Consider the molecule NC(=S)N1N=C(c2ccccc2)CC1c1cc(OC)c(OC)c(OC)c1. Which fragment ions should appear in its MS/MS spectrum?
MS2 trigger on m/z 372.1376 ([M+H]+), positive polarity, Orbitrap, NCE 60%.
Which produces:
75.001 (0.06) [CH3N2S+]
91.054 (0.06) [C7H7+]
118.065 (0.20) [C8H8N+]
145.076 (1.00) [C9H9N2+]
157.076 (0.05)
163.039 (0.08) [C9H7O3+]
165.055 (0.11) [C9H9O3+]
178.009 (0.18)
178.044 (0.06) [C8H8N3S+]
187.033 (0.06) [C10H7N2S+]
194.027 (0.05)
205.020 (0.09) [C10H7NO2S+]
220.076 (0.08)
234.092 (0.08) [C16H12NO+]
238.054 (0.21) [C11H12NO3S+]
252.103 (0.05) [C16H14NO2+]
